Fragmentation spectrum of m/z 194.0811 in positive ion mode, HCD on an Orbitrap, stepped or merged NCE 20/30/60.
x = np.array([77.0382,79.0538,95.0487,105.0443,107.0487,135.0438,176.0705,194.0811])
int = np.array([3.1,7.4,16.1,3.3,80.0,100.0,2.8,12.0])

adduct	[M+H]+
neutral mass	193.0739
diagnostic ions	77.0382 = phenyl
formula	C10H11NO3
smiles	CC(=O)NCc1ccc(C(=O)O)cc1
name	4-(acetamidomethyl)benzoic acid
